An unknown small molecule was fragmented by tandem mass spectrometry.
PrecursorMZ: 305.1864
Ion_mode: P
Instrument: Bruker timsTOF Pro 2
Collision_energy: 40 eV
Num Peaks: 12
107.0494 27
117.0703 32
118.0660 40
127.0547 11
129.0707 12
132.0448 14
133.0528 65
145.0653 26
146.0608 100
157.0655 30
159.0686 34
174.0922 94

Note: [M+H]+ assumed; M = 305.1864 - 1.0073 = 304.1791 Da.
With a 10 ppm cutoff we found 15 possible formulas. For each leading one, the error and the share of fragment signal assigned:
C17H24N2O3 +1.4 ppm, 100%
C12H25ClN6O +4.2 ppm, 20%
C11H25N6O2P +4.8 ppm, 26%
C10H21FN8O2 +6.5 ppm, 51%
C15H21FN6 -6.7 ppm, 20%
Given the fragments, C17H24N2O3 is the most plausible formula (+1.4 ppm; RDBE 7).
What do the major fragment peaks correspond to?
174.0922 C11H12NO+, loss of C6H13NO2
159.0686 C10H9NO+, loss of C7H16NO2
157.0655 C11H9O+, loss of C6H16N2O2
146.0608 C9H8NO+, loss of C8H17NO2
133.0528 C8H7NO+, loss of C9H18NO2
118.0660 C8H8N+, loss of C9H17NO3
117.0703 C9H9+, loss of C8H16N2O3
Annotated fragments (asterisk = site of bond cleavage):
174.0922 *Cc1cccc(OCCCC#N)c1
159.0686 *c1cccc(OCCCC#N)c1
Solution: 4-(3-{[(2S,4R)-2-(hydroxymethyl)-4-methoxypyrrolidin-1-yl]methyl}phenoxy)butanenitrile (C17H24N2O3), SMILES COC1CC(CO)N(Cc2cccc(OCCCC#N)c2)C1.
